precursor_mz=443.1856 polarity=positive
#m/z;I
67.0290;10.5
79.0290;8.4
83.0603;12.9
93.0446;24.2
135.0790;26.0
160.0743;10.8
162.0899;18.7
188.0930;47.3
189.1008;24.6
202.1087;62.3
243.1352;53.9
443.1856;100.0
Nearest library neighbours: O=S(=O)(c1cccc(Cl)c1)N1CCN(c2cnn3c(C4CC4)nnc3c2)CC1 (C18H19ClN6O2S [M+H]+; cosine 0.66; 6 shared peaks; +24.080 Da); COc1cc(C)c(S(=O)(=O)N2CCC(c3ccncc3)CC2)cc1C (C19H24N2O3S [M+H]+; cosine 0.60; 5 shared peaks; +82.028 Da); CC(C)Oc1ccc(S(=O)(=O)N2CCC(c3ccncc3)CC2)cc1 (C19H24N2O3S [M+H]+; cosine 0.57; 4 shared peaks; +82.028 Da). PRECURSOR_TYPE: [M+H]+. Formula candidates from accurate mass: C19H28F2N6S2 (-0.4 ppm), C21H26N6O3S (-0.9 ppm), C15H32Cl2N8OS (-3.1 ppm), C22H28F2O7 (-4.5 ppm); 100 CHNOPSFCl formulas within 5 ppm. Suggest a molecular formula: C21H26N6O3S. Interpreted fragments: 243.1352 C12H15N6+, 202.1087 C10H12N5+, 189.1008 C9H11N5+, 188.0930 C9H10N5+, 162.0899 C8H10N4+, 160.0743 C8H8N4+, 135.0790 C7H9N3+, 83.0603 C4H7N2+. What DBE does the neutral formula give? 12. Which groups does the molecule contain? methoxy; sulfonamide; benzene ring; piperazine; imidazole; pyrimidine. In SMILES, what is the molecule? COc1cc(S(=O)(=O)N2CCN(c3cc(-n4ccnc4C)ncn3)CC2)c(C)cc1C. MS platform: Orbitrap ID-X, MSn scans merged into one pseudo-MS2. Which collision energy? merged NCE 20/40/60.
